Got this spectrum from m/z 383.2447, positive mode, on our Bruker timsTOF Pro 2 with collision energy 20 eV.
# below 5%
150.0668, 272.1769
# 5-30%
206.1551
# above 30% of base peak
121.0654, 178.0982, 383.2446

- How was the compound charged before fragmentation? [M+H]+
- Candidate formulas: C15H30N10S (-0.4 ppm), C22H30N4O2 (+1.4 ppm), C19H31F5N2 (-8.7 ppm); 42 CHNOPSFCl formulas within 10 ppm
- Which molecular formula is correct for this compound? C22H30N4O2
- MS2 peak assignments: 206.1551 C13H20NO+, 178.0982 C9H12N3O+, 121.0654 C8H9O+
- Which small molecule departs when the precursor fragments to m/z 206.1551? C9H11N3O
- Please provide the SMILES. COc1ccc(CN(C(=O)Nc2cc(C3CCC3)nn2C)C(C)C2CC2)cc1
